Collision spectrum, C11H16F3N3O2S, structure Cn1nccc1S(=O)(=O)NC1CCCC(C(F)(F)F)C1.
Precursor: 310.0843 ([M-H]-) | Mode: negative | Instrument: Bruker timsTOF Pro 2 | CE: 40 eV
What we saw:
160.0187 = 100
310.0856 = 52
145.0083 = 26
290.0791 = 26
77.9665 = 15
81.0467 = 11
63.9636 = 11
144.0633 = 8
164.0694 = 6
96.0570 = 6
124.0570 = 6
270.0720 = 5
68.9960 = 4
206.1100 = 3
186.1029 = 3
104.0502 = 2
82.0182 = 2
CCS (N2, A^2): 161.7
